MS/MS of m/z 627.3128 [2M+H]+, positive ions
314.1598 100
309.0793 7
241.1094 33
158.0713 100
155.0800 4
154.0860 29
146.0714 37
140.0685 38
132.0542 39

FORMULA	C16H19N5O2
FRAGMENTS	314.1598 C16H20N5O2+; 241.1094 C13H13N4O+; 158.0713 C9H8N3+; 146.0714 C8H8N3+; 132.0542 C7H6N3+
SMILES	c1(C#N)cnccc1N1CC(N2CC(C(=O)N(C)C)CC2=O)C1
INSTRUMENT	Bruker timsTOF Pro 2
COLLISION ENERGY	60 eV
CCS	254.8
